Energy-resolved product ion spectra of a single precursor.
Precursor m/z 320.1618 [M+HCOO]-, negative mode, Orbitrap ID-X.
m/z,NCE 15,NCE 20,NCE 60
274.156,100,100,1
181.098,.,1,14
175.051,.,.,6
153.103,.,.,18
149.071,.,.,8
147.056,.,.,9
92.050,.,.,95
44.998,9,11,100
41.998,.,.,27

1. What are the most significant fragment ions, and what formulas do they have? 274.156 C15H20N3O2-, 181.098 C9H13N2O2-, 153.103 C8H13N2O-, 92.050 C6H6N-, 41.998 CNO-
2. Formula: C15H21N3O2
3. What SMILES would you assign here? Cc1ncccc1C(=O)NCC(=O)NC1CCCCC1
